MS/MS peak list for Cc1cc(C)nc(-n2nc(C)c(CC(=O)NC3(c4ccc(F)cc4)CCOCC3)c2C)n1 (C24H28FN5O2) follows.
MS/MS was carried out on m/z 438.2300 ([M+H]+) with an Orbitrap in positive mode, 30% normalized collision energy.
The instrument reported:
big peaks: 260.1503 [C13H18N5O+]. mid-size peaks: 109.0447 [C7H6F+]; 179.0866 [C11H12FO+]; 215.1291 [C12H15N4+]. small peaks: 135.0605 [C9H8F+]; 149.0760 [C10H10F+]; 161.0758 [C11H10F+]; 163.1228; 438.2295 [C24H29FN5O2+].
